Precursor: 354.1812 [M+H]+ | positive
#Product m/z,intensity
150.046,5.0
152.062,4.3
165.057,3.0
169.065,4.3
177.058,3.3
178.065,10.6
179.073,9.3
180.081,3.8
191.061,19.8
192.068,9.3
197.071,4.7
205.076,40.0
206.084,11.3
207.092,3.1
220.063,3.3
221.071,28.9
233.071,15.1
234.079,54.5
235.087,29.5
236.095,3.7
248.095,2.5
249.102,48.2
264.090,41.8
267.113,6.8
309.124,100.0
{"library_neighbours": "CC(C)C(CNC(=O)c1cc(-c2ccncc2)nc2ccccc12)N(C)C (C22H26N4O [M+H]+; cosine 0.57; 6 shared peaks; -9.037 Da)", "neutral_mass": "353.1739", "formula": "C20H23N3O3", "class": "Pyridines and derivatives / Phenylpyridines", "smiles": "COc1cc(-c2cn(C)c(=O)c3cnccc23)cc(OC)c1CN(C)C", "instrument": "Orbitrap ID-X, MSn scans merged into one pseudo-MS2", "collision_energy": "NCE 15/20/40/60 merged"}
